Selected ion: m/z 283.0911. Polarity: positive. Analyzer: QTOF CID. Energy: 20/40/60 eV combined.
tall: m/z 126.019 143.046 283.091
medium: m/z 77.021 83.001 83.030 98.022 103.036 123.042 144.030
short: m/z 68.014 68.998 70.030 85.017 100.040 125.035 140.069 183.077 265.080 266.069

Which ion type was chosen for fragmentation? [M+H]+. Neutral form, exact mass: 282.0827. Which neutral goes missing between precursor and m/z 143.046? C5H7F3O. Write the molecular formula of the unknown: C10H13F3N2O4. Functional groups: amide, alcohol, methoxy, trifluoromethyl. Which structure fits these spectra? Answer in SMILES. CCC(NC(=O)c1cc(OC)no1)C(O)C(F)(F)F. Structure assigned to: 3-methoxy-N-(1,1,1-trifluoro-2-hydroxypentan-3-yl)-1,2-oxazole-5-carboxamide.
